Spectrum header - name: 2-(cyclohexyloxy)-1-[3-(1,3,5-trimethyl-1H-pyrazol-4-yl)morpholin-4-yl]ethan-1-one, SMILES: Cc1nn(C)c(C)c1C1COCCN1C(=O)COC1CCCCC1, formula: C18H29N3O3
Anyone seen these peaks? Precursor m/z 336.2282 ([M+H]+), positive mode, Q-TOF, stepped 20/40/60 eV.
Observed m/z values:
336.2289 (100) C18H30N3O3+, 153.1029 (52) C8H13N2O+, 144.0662 (51) C6H10NO3+, 102.0552 (38) C4H8NO2+, 86.0601 (24) C4H8NO+, 83.0856 (18) C6H11+, 111.0921 (16) C6H11N2+, 254.1501 (13) C12H20N3O3+
Collision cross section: 184.9
